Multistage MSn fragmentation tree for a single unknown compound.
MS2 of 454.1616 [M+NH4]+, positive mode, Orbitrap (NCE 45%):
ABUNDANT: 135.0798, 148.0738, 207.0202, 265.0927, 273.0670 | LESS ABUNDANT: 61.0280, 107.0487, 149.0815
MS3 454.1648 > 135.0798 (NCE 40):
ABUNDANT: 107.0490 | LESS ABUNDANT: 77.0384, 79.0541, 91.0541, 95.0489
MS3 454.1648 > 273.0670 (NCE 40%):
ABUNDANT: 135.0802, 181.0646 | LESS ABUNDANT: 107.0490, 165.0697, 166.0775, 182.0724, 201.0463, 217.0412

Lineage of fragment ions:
C22H29ClNO7+ -(C13H18ClNO6)-> C9H11O+
C22H29ClNO7+ -(C6H15NO5)-> C16H14ClO2+
{"formula": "C22H25ClO7", "class": "Diphenylmethanes", "smiles": "CCOc1ccc(Cc2cc(C34OCC(CO)(O3)C(O)C(O)C4O)ccc2Cl)cc1", "name": "Ertugliflozin"}
